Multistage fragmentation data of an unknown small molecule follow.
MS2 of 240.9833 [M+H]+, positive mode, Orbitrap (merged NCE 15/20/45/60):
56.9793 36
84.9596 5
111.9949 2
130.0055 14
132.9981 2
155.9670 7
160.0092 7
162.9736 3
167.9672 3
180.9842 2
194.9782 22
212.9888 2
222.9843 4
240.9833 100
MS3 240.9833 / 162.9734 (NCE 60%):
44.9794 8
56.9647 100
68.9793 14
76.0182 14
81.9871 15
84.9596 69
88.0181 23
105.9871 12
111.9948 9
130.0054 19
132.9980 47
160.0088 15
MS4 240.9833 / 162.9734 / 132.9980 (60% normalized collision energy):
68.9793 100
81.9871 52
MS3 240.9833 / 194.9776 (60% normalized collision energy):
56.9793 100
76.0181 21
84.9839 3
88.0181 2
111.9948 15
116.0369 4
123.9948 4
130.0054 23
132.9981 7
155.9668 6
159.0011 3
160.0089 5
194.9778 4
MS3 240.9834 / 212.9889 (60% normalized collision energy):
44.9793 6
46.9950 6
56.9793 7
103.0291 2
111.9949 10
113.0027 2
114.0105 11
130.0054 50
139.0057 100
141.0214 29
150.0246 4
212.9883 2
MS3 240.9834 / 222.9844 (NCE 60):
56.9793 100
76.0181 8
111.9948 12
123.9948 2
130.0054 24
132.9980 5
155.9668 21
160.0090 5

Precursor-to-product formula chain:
C9H6ClN2O2S+, minus CH2O2 gives C8H4ClN2S+
C9H6ClN2O2S+, minus CO gives C8H6ClN2OS+
{"formula": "C9H5ClN2O2S", "smiles": "c1(-c2ncccc2Cl)nc(C(=O)O)cs1", "name": "2-(3-chloropyridin-2-yl)-1,3-thiazole-4-carboxylic acid"}
